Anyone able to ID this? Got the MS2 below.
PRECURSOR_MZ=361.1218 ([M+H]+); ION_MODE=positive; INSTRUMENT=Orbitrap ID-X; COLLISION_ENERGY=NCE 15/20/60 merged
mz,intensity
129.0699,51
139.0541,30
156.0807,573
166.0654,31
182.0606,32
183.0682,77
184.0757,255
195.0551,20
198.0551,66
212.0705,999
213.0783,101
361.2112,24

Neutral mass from [M+H]+: 361.1218 - 1.0073 = 360.1145 Da.
Elemental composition C18H20N2O4S (+0.4 ppm, RDBE 10), picked from 55 formulas within 5 ppm.
Identify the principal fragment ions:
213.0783 C13H11NO2+, loss of C5H10NO2S
212.0705 C13H10NO2+, loss of C5H11NO2S
198.0551 C12H8NO2+, loss of C6H13NO2S
184.0757 C12H10NO+, loss of C6H11NO3S
156.0807 C11H10N+, loss of C7H11NO4S
Fragment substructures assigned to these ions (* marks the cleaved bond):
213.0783 *Nc1cc2oc3ccccc3c2cc1OC
212.0705 *Nc1cc2oc3ccccc3c2cc1OC
198.0551 *Nc1cc2oc3ccccc3c2cc1O*
184.0757 *Nc1cc2oc3ccccc3c2cc1*
Structure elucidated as COc1cc2c(cc1NS(=O)(=O)N1CCCCC1)oc1ccccc12; its formula is C18H20N2O4S.
Be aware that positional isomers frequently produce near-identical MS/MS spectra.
